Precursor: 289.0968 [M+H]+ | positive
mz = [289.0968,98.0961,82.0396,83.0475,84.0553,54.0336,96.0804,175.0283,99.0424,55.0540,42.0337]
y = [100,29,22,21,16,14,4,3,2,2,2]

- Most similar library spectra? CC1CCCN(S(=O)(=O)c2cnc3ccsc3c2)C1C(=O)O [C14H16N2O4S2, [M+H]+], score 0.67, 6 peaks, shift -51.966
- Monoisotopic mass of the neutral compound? 288.0892
- Candidate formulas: C11H22Cl2O4 (0.0 ppm), C10H22ClO5P (+0.6 ppm), C10H16N4O4S (+1.0 ppm), C8H18FN2O6P (+3.0 ppm), C8H21N2O5PS (-4.7 ppm); 25 CHNOPSFCl formulas within 5 ppm
- Write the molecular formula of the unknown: C10H16N4O4S
- Which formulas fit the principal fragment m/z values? 98.0961 C6H12N+, 83.0475 C3H5N3+, 82.0396 C3H4N3+
- Structure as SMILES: Cn1nncc1S(=O)(=O)N1CCC(C)(C)C1C(=O)O
- MS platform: Orbitrap ID-X
- Collision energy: stepped or merged NCE 20/45/60
